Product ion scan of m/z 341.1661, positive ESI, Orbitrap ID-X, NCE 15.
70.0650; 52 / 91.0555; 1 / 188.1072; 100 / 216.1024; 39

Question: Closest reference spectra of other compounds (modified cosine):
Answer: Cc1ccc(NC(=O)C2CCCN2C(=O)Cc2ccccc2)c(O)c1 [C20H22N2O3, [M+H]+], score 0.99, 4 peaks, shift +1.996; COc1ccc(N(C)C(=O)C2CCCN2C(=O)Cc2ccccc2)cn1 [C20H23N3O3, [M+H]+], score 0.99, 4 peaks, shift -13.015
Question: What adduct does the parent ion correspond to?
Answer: [M+H]+
Question: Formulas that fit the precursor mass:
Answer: C11H23F2N6O2P (0.0 ppm), C20H21FN2O2 (+0.3 ppm), C10H19F3N8O2 (+1.5 ppm); 23 CHNOPSFCl formulas within 5 ppm
Question: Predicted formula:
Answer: C20H21FN2O2
Question: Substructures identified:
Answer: amide, benzene ring, pyrrolidine, aryl fluoride
Question: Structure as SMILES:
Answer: Cc1ccc(F)cc1NC(=O)C1CCCN1C(=O)Cc1ccccc1
